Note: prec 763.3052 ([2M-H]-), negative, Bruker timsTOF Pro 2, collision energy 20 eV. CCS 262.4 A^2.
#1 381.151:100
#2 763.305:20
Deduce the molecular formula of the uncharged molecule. C18H26N2O5S
